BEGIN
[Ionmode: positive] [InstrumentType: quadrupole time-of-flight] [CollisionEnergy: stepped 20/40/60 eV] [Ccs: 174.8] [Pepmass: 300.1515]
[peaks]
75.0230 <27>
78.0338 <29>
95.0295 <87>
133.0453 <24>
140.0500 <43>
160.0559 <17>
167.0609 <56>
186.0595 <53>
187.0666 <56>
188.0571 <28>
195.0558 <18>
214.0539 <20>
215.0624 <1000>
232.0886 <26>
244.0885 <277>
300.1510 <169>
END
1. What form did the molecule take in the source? [M+H]+
2. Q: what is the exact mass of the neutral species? 299.1434
3. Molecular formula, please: C17H18FN3O
4. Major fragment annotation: 244.0885 C13H11FN3O+; 215.0624 C12H8FN2O+; 187.0666 C11H8FN2+; 186.0595 C11H7FN2+; 167.0609 C11H7N2+; 95.0295 C6H4F+
5. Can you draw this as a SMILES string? CC1(C)CCN1C(=O)c1cccnc1Nc1cccc(F)c1
